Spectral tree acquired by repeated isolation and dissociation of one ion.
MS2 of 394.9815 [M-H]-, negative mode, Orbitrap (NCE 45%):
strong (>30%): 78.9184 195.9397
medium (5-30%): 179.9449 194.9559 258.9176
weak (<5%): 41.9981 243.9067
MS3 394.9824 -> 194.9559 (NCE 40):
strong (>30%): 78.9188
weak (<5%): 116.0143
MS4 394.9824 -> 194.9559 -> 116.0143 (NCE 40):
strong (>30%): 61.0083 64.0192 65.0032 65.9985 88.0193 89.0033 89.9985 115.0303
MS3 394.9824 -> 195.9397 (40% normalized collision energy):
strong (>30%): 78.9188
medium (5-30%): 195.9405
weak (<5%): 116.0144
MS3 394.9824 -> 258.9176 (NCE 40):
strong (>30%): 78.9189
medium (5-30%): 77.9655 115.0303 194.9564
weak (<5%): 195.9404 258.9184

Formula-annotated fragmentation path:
C14H12BrN4O3S- -(C7H8N2O)-> C7H4BrN2O2S-
1. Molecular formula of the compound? C14H13BrN4O3S
2. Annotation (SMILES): O=S(=O)(NC(=O)Cc1cnn(C)c1C)c1cc(Br)cc(C#N)c1
